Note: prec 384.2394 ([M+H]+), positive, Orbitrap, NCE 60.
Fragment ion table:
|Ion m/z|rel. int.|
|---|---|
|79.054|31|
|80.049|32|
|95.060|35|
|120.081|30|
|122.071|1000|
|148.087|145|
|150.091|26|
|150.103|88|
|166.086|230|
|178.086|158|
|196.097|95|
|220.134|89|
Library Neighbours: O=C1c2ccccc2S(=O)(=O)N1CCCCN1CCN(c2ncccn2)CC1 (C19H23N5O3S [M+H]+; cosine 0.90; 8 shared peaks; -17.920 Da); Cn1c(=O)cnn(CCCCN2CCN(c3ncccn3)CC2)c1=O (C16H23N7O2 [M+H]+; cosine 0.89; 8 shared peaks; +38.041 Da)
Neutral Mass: 383.2321
Candidate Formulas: C21H29N5O2 (0.0 ppm), C12H31FN9O2P (-0.3 ppm), C16H32F3N5S (-2.4 ppm), C18H30FN5O3 (-3.0 ppm); 17 CHNOPSFCl formulas within 5 ppm
Formula: C21H29N5O2
Precursor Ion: C21H30N5O2+
Rdbe: 10
